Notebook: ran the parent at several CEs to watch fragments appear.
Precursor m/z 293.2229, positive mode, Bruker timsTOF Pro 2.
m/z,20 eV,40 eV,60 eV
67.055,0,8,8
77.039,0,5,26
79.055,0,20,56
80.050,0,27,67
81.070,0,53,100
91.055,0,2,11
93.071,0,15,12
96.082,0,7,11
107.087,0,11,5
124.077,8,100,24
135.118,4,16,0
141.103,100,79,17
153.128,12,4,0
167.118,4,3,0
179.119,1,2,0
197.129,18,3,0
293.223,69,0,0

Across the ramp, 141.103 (C7H13N2O+) is the base peak at the low end and 81.070 (C6H9+) at the high end.
Q: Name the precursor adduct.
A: [M+H]+
Q: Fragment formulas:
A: 197.129 C10H17N2O2+; 153.128 C10H17O+; 141.103 C7H13N2O+; 135.118 C10H15+; 124.077 C7H10NO+; 107.087 C8H11+; 96.082 C6H10N+; 93.071 C7H9+
Q: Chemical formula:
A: C17H28N2O2
Q: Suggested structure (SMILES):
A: O=C(NC1CCOC2(CCCCC2)C1)N1CC2CCC1C2
Q: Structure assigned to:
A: N-{1-oxaspiro[5.5]undecan-4-yl}-2-azabicyclo[2.2.1]heptane-2-carboxamide
